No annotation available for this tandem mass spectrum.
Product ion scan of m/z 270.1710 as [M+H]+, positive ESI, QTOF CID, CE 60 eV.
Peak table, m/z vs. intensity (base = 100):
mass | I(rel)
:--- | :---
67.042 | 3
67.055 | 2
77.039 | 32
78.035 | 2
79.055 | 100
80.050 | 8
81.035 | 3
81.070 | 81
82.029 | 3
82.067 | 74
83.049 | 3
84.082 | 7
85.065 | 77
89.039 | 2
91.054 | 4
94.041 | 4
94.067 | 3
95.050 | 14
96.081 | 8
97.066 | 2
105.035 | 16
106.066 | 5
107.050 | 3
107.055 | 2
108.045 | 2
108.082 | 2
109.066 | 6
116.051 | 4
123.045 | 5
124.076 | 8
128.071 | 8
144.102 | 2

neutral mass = 269.1627
precursor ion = C14H24NO4+
fragments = 85.065 C5H9O+; 82.067 C5H8N+; 81.070 C6H9+; 79.055 C6H7+; 77.039 C6H5+
diagnostic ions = 84.082 = tetrahydropyridinium (piperidine type)
formula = C14H23NO4
rdbe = 4
groups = carboxylic acid; amide; methoxy; piperidine
smiles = COC1(CC(=O)N2CCC(CC(=O)O)CC2)CCC1
